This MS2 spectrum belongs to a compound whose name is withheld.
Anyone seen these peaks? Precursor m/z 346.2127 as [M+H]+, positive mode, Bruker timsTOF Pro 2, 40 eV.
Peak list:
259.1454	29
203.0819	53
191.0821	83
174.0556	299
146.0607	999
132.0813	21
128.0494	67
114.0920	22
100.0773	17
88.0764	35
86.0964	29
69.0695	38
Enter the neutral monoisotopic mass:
345.2052
Precursor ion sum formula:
C19H28N3O3+
Can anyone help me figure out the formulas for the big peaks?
203.0819 C11H11N2O2+; 191.0821 C10H11N2O2+; 174.0556 C10H8NO2+; 146.0607 C9H8NO+; 128.0494 C9H6N+
m/z 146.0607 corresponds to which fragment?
C9H8NO+
Proposed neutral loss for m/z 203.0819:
C8H17NO
What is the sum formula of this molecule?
C19H27N3O3
Annotation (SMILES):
C1CN(C(CNC(=O)C2CC(=O)Nc3ccccc32)C(C)C)CCO1
